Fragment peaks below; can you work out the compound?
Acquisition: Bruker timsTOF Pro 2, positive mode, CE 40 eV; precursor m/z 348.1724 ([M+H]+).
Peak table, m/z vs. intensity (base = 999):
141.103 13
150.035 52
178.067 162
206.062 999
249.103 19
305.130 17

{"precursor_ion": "C18H23FN3O3+", "formula": "C18H22FN3O3", "smiles": "C1COCC2CN(C(=O)c3cc(N4CCCC4=O)ccc3F)CCN12"}
